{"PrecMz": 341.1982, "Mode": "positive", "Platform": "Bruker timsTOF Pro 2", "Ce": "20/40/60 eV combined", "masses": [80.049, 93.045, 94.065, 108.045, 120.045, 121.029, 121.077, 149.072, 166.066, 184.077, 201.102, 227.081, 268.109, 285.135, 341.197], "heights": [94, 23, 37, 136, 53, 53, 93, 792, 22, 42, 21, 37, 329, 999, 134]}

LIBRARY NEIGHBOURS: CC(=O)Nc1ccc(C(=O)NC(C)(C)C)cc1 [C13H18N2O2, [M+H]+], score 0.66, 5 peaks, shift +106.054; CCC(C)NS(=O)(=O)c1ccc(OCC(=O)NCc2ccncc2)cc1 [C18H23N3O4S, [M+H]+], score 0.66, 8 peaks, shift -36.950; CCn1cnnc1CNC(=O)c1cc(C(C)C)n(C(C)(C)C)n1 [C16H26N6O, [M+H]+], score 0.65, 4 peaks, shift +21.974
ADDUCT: [M+H]+
CANDIDATE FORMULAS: C18H29ClN2O2 (-2.4 ppm), C19H24N4O2 (+2.9 ppm), C19H32OS2 (+4.3 ppm), C14H22F2N8 (-7.7 ppm), C17H34Cl2O2 (-7.8 ppm); 36 CHNOPSFCl formulas within 10 ppm
FORMULA: C19H24N4O2
FRAGMENTS: 285.135 C15H17N4O2+; 268.109 C15H14N3O2+; 149.072 C8H9N2O+; 121.077 C7H9N2+; 120.045 C7H6NO+; 94.065 C6H8N+; 80.049 C5H6N+
SMILES: CCc1nc(C)ncc1C(=O)Nc1ccc(C(=O)NC(C)(C)C)cc1
